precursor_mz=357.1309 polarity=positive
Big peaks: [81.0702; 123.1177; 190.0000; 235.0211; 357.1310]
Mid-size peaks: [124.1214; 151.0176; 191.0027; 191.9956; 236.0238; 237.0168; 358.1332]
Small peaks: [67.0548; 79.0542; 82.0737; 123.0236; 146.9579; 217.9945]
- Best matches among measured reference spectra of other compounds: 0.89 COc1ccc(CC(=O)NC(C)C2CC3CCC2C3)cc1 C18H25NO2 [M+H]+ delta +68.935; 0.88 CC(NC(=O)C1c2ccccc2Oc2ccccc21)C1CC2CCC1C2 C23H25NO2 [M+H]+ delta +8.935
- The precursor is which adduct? [M+H]+
- Predicted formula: C16H24N2O3S2
- Peak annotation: 217.9945 C7H8NO3S2+; 190.0000 C6H8NO2S2+; 123.1177 C9H15+; 81.0702 C6H9+; 67.0548 C5H7+
- Canonical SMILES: C12CCC(C1)C(C(C)NC(=O)CN(C)S(=O)(=O)c1cccs1)C2
- Molecule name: N-(1-{bicyclo[2.2.1]heptan-2-yl}ethyl)-2-(N-methylthiophene-2-sulfonamido)acetamide
- Instrument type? Bruker timsTOF Pro 2
- CE: 20 eV
- Collision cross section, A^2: 185.3
